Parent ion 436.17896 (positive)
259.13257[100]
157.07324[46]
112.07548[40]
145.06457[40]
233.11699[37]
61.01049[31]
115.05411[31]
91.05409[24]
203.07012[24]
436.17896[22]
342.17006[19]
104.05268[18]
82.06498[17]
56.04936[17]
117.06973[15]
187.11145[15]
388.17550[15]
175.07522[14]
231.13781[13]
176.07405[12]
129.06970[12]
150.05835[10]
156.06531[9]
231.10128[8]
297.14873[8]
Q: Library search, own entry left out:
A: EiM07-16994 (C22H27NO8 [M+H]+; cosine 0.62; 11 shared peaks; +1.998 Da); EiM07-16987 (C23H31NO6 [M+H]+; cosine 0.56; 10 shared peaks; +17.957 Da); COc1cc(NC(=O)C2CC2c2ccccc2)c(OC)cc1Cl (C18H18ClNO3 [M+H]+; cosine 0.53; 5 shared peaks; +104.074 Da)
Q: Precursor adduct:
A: [M+H]+
Q: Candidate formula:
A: C22H29NO6S
Q: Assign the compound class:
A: Carboxylic acids and derivatives
Q: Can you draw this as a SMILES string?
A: CCCCc1cc(=O)oc2c(C)c(OC(C)C(=O)NC(CCSC)C(=O)O)ccc12
Q: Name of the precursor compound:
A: EiM07-16990
Q: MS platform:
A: Orbitrap ID-X, MSn scans merged into one pseudo-MS2
Q: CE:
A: stepped or merged NCE 20/30/40/60
